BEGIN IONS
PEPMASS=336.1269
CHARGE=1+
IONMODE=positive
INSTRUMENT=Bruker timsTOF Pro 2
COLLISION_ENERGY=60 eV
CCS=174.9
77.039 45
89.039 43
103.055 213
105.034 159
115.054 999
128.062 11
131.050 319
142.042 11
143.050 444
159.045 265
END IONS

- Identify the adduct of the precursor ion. [M+H]+
- Neutral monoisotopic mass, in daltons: 335.1191
- Molecular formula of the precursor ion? C17H22NO4S+
- Main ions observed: 143.050 C10H7O+, 115.054 C9H7+, 77.039 C6H5+
- Give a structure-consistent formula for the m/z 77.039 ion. C6H5+
- The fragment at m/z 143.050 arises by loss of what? C7H15NO3S
- Motif-indicating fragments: 77.039 = phenyl
- Elemental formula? C17H21NO4S
- Calc. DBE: 8
- What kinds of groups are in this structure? sulfonamide, benzene ring, morpholine
- SMILES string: CCCOc1ccc(S(=O)(=O)N2CCOCC2)c2ccccc12
- Proposed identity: 4-[(4-propoxynaphthalen-1-yl)sulfonyl]morpholine
